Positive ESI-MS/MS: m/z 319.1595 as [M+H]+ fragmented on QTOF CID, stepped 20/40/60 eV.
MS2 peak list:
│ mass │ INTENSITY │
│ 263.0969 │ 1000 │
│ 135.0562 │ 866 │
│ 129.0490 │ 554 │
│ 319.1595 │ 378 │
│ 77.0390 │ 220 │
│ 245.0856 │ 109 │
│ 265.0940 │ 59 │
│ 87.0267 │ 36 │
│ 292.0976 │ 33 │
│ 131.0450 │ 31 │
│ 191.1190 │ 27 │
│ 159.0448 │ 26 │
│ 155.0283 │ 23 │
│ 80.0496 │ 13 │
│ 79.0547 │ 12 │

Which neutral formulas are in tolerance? C16H28ClO2P (+2.1 ppm), C16H22N4OS (+2.5 ppm), C18H23ClN2O (+7.3 ppm), C9H19FN10S (+7.3 ppm); 33 CHNOPSFCl formulas within 10 ppm
Give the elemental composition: C16H22N4OS
Note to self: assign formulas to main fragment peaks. 263.0969 C12H15N4OS+, 245.0856 C12H13N4S+, 135.0562 C7H7N2O+, 129.0490 C5H9N2S+
Which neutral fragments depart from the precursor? C4H8 (butene) to 263.0969
Degree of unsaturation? 8
Key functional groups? amide, pyrazole, thiazole
Q: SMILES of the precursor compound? Cc1nc(NC(=O)c2cc(C3CC3)n(C(C)(C)C)n2)sc1C
